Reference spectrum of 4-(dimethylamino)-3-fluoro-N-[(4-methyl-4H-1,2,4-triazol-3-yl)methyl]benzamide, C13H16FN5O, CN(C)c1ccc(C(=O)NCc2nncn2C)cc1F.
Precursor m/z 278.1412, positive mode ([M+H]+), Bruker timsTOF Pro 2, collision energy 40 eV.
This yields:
Ion m/z: 91.0547 97.0453 109.0452 110.0520 117.0580 118.0659 123.0487 138.0720 166.0669
I(rel): 0.051 0.032 0.048 0.048 0.037 0.054 0.123 0.237 1.000
annotation: - [C6H6F+] [C7H6F+] - - - [C7H6FN+] [C8H9FN+] [C9H9FNO+]
